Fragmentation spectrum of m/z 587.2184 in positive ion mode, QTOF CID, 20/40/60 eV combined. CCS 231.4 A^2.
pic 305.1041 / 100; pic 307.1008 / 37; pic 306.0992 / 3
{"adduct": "[2M+Na]+", "neutral_mass": "282.1135", "formula": "C14H19ClN2O2"}
